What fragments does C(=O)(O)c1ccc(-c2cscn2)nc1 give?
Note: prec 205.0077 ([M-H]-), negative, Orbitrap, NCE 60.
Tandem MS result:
Peak m/z	Height	assignment
56.9799	79
83.9908	100	C3H2NS-
134.0063	41
161.0171	37	C8H5N2S-
